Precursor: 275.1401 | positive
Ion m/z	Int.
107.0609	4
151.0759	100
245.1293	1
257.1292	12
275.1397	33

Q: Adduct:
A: [M+H]+
Q: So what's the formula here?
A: C15H18N2O3
Q: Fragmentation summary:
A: 257.1292 C15H17N2O2+; 151.0759 C9H11O2+; 107.0609 C6H7N2+
Q: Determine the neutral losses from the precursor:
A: H2O (water) to 257.1292
Q: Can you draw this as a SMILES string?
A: COc1cc(CNc2ncccc2CO)cc(OC)c1
Q: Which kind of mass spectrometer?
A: Bruker timsTOF Pro 2
Q: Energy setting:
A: 20 eV
